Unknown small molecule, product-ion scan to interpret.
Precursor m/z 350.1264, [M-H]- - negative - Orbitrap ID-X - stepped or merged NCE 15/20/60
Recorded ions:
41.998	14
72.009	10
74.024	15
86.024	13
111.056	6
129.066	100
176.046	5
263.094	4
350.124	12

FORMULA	C17H22ClN3O3
SMILES	NC(=O)C1CN(C(=O)NCC2(c3ccc(Cl)cc3)CCC2)CCO1
